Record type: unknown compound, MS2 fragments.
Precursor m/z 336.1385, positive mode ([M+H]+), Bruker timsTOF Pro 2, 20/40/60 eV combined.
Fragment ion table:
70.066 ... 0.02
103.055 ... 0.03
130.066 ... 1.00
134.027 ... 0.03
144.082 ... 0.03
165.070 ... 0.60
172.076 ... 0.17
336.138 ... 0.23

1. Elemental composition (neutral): C16H21N3O3S
2. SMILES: CNS(=O)(=O)C1CCN(C(=O)CCc2ccc3[nH]ccc3c2)C1
